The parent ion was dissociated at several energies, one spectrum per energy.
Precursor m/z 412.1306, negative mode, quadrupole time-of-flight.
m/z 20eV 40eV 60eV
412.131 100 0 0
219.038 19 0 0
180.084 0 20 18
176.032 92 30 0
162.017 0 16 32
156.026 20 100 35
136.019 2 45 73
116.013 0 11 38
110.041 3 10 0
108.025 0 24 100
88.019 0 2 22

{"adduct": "[M-H]-", "fragments": "219.038 C8H6F3N2O2-; 176.032 C7H5F3NO-; 162.017 C6H3F3NO-; 156.026 C7H4F2NO-; 116.013 C7H2NO-; 88.019 C6H2N-", "formula": "C19H22F3N3O2S", "name": "N-[2-(4-cyclohexyl-1,3-thiazol-2-yl)ethyl]-2-[2-oxo-3-(trifluoromethyl)-1,2-dihydropyridin-1-yl]acetamide", "smiles": "C(=O)(Cn1cccc(C(F)(F)F)c1=O)NCCc1nc(C2CCCCC2)cs1"}
